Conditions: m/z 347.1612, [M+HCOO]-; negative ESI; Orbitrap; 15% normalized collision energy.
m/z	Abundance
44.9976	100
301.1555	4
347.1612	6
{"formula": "C17H22N2O3", "smiles": "O=C(NCCCc1ccccc1)NCCC(O)c1ccoc1"}
